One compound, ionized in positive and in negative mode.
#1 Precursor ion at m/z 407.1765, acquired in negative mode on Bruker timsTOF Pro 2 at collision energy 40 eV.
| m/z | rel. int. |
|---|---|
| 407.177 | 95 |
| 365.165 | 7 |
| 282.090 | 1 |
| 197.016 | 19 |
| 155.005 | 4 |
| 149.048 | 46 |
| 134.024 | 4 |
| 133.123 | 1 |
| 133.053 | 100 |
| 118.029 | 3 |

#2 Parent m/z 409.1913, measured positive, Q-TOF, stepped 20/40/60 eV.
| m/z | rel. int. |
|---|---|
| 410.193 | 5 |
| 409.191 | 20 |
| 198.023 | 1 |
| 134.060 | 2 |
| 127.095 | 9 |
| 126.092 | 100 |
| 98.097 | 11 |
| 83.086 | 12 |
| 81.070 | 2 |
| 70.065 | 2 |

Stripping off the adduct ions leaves 408.1838 from 407.1765 as [M-H]-; 408.1840 from 409.1913 as [M+H]+.
Elemental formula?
C19H28N4O4S
Peak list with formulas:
from the [M+H]+ precursor, 126.092 C7H12NO+, 98.097 C6H12N+, 83.086 C6H11+
Annotated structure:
CC(=O)Nc1ccc(S(=O)(=O)N2CCN(C(=O)N3CCCCCC3)CC2)cc1
